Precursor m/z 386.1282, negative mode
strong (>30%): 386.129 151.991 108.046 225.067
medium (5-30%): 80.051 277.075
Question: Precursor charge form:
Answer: [M-H]-
Question: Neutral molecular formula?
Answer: C20H22ClN3O3
Question: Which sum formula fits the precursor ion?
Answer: C20H21ClN3O3-
Question: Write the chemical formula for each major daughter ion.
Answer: 277.075 C14H14ClN2O2-; 225.067 C13H9N2O2-; 151.991 C7H3ClNO-; 108.046 C6H6NO-; 80.051 C5H6N-
Question: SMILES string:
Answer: Cn1ccc(C(=O)Nc2ccc(Cl)c(C(=O)NC3CCCCC3)c2)cc1=O
Question: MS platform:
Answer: Bruker timsTOF Pro 2
Question: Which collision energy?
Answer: 40 eV
Question: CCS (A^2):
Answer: 204.4
